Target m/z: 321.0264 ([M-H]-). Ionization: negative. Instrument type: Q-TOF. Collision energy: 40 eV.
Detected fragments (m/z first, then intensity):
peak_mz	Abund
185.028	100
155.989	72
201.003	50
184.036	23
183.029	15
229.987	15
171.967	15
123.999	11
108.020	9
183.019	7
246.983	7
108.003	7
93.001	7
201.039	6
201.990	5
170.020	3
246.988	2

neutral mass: 322.0334
formula: C15H14O4S2
rdbe: 9
groups: carboxylic acid, sulfone, benzene ring
smiles: CCS(=O)(=O)c1ccc(Sc2ccccc2C(=O)O)cc1
